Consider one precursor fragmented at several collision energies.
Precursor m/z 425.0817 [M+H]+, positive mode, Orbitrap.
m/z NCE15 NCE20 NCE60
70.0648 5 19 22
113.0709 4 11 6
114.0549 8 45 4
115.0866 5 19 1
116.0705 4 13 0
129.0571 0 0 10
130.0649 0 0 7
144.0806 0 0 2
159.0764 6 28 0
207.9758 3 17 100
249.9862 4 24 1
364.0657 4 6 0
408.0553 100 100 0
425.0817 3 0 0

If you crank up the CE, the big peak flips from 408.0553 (C17H19BrN3O4+) to 207.9758 (C9H7BrN+).
Q: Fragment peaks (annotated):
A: 408.0553 C17H19BrN3O4+, 249.9862 C11H9BrNO+, 207.9758 C9H7BrN+, 159.0764 C6H11N2O3+, 116.0705 C5H10NO2+, 115.0866 C5H11N2O+, 114.0549 C5H8NO2+, 113.0709 C5H9N2O+
Q: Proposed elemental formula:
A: C17H21BrN4O4
Q: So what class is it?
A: Carboxylic acids and derivatives / Amino acids, peptides, and analogues
Q: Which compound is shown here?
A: EiM08-12025
Q: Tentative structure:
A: NC(=O)NCCCC(NC(=O)CCn1ccc2c(Br)cccc21)C(=O)O
